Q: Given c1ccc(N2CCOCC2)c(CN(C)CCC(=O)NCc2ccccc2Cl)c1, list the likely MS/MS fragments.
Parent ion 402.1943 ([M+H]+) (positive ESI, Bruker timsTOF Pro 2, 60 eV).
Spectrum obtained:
major (> 30 %): 91.054 [C7H7+]; 118.065 [C8H8N+]; 120.081 [C8H10N+]; 131.073 [C9H9N+]; 146.097 [C10H12N+]; 148.113 [C10H14N+]; 176.108 [C11H14NO+]. moderate (5–30 %): 117.057 [C8H7N+]; 130.066 [C9H8N+]; 132.081 [C9H10N+]; 133.088 [C9H11N+]; 134.096 [C9H12N+].
CCS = 192.4
